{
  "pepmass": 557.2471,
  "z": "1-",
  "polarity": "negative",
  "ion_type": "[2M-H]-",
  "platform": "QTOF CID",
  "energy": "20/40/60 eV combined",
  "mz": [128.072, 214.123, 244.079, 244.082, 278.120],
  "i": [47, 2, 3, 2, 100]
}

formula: C15H18FNO3
name: 1-[3-(2-fluorophenyl)propanamido]cyclopentane-1-carboxylic acid
smiles: O=C(CCc1ccccc1F)NC1(C(=O)O)CCCC1
